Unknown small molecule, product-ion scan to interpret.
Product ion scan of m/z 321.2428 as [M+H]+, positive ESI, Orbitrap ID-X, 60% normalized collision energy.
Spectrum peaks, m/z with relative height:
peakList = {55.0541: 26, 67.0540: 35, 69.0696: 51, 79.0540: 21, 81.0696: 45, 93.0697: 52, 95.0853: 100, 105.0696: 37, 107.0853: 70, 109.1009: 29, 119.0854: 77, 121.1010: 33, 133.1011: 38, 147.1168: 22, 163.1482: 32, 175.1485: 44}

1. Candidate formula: C20H32O3
2. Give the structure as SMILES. CC1=CCC2C(C)(C)CCCC2(C)C12CCC(C)(CC(=O)O)O2
3. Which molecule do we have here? Grindelic acid
4. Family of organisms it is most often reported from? Asteraceae
